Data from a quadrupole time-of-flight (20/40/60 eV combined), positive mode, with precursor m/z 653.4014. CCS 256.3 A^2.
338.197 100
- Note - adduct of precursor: [2M+Na]+
- Neutral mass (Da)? 315.2059
- Molecular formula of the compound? C17H25N5O
- PRECURSOR_FORMULA: C34H50N10NaO2+
